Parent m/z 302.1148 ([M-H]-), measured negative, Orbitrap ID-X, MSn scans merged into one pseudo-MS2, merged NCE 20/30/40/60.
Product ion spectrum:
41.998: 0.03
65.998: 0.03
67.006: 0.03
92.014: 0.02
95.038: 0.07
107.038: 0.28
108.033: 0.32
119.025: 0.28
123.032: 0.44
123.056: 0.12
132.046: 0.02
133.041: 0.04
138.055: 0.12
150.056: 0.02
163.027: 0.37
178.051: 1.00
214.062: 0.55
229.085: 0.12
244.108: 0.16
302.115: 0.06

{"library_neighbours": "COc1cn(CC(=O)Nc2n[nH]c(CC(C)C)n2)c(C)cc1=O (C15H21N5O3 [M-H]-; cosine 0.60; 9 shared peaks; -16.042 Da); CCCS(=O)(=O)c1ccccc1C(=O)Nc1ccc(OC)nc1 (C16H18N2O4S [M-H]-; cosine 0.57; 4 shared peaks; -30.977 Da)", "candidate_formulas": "C15H17N3O4 (+0.6 ppm), C10H18ClN7O2 (+3.4 ppm), C13H22NO5P (-4.9 ppm); 19 CHNOPSFCl formulas within 5 ppm", "formula": "C15H17N3O4", "fragments": "178.051 C9H8NO3-, 163.027 C8H5NO3-, 123.032 C6H5NO2-, 108.033 C5H4N2O-, 107.038 C6H5NO-", "diagnostic_ions": "41.998 = cyanate", "smiles": "c1(OC)cn(CC(=O)Nc2ccc(OC)nc2)c(C)cc1=O"}
